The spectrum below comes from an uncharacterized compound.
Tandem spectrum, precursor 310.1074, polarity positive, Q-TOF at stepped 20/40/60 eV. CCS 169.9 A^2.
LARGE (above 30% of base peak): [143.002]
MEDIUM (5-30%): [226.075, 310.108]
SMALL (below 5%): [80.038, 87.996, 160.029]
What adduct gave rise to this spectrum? [M+H]+
Which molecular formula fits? C13H16ClN5O2
Annotated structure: C1(Oc2cn[nH]c2)CCCC1NC(=O)c1nn(C)cc1Cl
